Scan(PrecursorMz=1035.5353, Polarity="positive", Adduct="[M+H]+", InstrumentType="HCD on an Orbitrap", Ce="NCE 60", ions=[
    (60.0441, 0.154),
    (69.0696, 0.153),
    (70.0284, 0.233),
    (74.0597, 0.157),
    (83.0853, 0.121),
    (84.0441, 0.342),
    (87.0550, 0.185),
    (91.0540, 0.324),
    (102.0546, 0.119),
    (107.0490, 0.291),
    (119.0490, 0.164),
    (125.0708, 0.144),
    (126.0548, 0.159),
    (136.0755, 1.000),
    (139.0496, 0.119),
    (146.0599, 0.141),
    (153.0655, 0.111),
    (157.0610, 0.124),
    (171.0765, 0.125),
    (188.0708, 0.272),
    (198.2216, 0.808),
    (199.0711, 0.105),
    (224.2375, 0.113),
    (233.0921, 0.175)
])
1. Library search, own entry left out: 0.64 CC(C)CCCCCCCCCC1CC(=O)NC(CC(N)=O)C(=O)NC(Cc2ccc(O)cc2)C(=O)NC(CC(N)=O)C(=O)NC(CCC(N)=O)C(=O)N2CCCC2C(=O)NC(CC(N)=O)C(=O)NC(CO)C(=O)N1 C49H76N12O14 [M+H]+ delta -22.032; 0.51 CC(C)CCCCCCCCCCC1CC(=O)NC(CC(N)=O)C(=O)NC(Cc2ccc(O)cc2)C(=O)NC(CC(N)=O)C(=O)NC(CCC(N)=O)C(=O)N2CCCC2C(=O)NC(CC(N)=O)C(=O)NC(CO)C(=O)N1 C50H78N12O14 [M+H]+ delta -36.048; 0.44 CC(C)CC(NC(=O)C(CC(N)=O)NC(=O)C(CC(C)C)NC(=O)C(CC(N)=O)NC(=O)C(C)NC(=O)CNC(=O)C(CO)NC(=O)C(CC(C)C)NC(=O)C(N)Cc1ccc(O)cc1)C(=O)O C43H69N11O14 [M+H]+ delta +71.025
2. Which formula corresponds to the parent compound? C47H74N10O16
3. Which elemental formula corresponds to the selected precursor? C47H75N10O16+
4. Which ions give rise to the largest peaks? 136.0755 C8H10NO+; 107.0490 C7H7O+; 91.0540 C7H7+; 83.0853 C6H11+; 69.0696 C5H9+; 60.0441 C2H6NO+
5. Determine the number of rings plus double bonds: 16
6. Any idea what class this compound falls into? Hybrid peptides
7. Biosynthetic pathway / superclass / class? Amino acids and Peptides > Oligopeptides > Cyclic peptides
8. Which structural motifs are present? carboxylic acid; amide; lactam; phenol; alcohol; benzene ring; long alkyl chain
9. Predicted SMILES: CC(C)CCCCCCCCCC1CC(=O)NC(CC(N)=O)C(=O)NC(Cc2ccc(O)cc2)C(=O)NC(CC(N)=O)C(=O)NC(CO)C(=O)NC(CCC(=O)O)C(=O)NC(CO)C(=O)NC(C(C)O)C(=O)N1
10. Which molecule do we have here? Bacillomycin Lc 2
11. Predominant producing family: Bacillaceae
